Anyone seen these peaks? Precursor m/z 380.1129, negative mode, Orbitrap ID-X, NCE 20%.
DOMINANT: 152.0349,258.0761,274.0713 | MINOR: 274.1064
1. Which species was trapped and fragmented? [M-H]-
2. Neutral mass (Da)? 381.1212
3. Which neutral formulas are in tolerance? C11H25F2N3O5S2 (-0.5 ppm), C9H19F4N7O3S (-1.2 ppm), C21H19NO6 (-2.8 ppm), C17H16ClN9 (-4.0 ppm), C17H20F5NOS (+4.2 ppm); 64 CHNOPSFCl formulas within 5 ppm
4. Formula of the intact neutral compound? C21H19NO6
5. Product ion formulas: 274.0713 C14H12NO5-, 258.0761 C14H12NO4-, 152.0349 C7H6NO3-
6. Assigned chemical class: Phenylmethylamines
7. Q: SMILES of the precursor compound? O=C(O)c1cc(N(Cc2ccccc2O)Cc2cc(O)ccc2O)ccc1O
8. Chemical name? Lavendustin A
